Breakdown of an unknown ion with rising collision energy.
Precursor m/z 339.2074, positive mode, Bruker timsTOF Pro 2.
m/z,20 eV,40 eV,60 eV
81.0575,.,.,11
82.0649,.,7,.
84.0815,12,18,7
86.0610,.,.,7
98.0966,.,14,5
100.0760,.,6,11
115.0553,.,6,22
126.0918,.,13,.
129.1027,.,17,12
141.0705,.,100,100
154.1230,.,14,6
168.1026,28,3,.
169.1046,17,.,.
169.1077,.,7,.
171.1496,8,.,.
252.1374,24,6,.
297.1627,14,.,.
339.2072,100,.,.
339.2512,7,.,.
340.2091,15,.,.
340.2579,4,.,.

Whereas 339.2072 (C21H27N2O2+) is the most intense fragment under gentle conditions, 141.0705 (C11H9+) prevails under harsh ones.
adduct: [M+H]+
formula: C21H26N2O2
smiles: CC1CN(C(=O)Cc2cccc3ccccc23)CC1N1CCOCC1
